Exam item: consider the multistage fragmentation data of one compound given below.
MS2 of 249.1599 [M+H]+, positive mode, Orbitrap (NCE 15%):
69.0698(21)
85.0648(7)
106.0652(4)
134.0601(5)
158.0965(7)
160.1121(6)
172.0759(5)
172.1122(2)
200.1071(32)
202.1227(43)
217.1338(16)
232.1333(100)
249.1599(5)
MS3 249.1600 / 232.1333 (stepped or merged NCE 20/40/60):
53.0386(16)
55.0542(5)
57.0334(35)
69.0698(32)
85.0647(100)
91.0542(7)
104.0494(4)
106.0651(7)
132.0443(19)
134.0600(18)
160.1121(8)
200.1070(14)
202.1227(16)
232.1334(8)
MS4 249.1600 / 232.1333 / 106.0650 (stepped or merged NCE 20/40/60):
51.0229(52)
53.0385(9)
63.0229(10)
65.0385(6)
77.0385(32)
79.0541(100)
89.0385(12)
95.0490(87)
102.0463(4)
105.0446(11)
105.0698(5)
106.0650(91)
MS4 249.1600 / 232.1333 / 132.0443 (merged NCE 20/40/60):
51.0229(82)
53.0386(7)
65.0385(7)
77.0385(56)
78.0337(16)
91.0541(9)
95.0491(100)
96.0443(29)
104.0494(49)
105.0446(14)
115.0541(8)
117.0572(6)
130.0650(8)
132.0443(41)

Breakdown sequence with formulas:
C14H21N2O2+, minus H3N gives C14H18NO2+, minus C7H10O2 gives C7H8N+
C14H21N2O2+, minus H3N gives C14H18NO2+, minus C6H12O gives C8H6NO+
Formula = C14H20N2O2
Smiles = COC1(CC(=O)Nc2cccc(CN)c2)CCC1
